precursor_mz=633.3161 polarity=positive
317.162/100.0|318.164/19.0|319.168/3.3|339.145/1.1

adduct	[2M+H]+
formula	C16H20N4O3
fragments	317.162 C16H21N4O3+
instrument	Bruker timsTOF Pro 2
collision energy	20 eV
ccs	256.3
